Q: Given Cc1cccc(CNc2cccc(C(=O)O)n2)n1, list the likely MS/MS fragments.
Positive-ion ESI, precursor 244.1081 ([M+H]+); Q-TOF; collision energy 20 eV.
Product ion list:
106.0661 -> 0.04 = C7H8N+, 107.0739 -> 0.19 = C7H9N+, 198.1033 -> 1.00 = C12H12N3+, 200.1191 -> 0.05 = C12H14N3+, 226.0986 -> 0.09 = C13H12N3O+, 244.1091 -> 0.68 = C13H14N3O2+
CCS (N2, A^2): 148.3
